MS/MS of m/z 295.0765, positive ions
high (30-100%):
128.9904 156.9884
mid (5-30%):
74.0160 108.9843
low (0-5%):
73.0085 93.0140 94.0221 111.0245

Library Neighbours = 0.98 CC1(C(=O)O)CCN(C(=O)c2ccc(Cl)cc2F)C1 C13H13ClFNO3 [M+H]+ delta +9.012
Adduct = [M+H]+
Neutral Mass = 294.0684
Formula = C13H12ClFN4O
Smiles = Cc1nnc(NC(=O)c2ccc(F)cc2Cl)n1C1CC1
Instrument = Bruker timsTOF Pro 2
Collision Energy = 60 eV
